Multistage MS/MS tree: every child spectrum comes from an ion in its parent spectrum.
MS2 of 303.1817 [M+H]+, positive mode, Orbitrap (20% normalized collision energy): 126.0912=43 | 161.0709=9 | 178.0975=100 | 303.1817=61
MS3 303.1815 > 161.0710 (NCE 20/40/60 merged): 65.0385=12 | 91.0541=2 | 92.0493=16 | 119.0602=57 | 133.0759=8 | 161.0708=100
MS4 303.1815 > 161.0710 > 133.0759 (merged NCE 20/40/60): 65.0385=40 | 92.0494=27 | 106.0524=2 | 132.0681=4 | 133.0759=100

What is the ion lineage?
C16H23N4O2+ -(C7H14N2O)-> C9H9N2O+ -(CO)-> C8H9N2+
Composition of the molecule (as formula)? C16H22N4O2. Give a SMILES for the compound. O=C(CCC1CCNC1)NCCn1c(=O)[nH]c2ccccc21.
